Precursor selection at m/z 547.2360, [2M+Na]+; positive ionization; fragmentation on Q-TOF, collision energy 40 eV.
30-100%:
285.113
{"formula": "C13H15FN4O"}
